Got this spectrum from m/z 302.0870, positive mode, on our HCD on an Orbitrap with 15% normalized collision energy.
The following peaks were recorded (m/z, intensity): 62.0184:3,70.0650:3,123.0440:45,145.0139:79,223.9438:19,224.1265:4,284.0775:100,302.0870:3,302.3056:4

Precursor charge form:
[M+H]+
Molecular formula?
C13H19NO3S2
What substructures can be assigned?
amide; alcohol; thioether; furan
Top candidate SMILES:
Cc1cc(C(=O)NCC2(O)CSCCSC2)c(C)o1
